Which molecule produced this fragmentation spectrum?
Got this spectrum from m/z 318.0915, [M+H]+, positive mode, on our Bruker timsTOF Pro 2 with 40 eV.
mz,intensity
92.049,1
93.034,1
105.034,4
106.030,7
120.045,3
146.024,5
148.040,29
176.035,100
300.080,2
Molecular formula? C15H15N3O3S. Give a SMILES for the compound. CCc1nc(NC(=O)c2cccc3c2OCC(=O)N3)sc1C.
